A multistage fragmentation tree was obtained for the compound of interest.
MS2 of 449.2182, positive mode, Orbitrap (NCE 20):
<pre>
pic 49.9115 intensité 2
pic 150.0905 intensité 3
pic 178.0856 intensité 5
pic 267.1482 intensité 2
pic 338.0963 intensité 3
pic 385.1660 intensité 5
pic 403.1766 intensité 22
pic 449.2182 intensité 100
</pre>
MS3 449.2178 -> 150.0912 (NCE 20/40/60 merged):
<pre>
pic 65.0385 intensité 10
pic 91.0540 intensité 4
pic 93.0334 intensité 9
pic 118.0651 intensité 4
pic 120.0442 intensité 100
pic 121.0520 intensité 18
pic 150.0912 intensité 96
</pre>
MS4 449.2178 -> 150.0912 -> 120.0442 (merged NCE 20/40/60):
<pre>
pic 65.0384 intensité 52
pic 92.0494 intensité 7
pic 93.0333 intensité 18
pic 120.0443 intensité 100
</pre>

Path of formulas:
C25H29N4O4+ -(C16H17N3O3)-> C9H12NO+ -(C2H6)-> C7H6NO+
1. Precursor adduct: [M+H]+
2. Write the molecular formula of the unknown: C25H28N4O4
3. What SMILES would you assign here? c1cc(-n2nc(C(=O)OCC)c(N3CCN(c4ccccc4OC)CC3)cc2=O)ccc1C
